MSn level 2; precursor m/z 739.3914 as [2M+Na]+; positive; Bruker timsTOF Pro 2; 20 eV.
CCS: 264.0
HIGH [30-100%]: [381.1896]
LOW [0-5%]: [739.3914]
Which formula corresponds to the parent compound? C19H26N4O3
double_bond_equivalents: 9
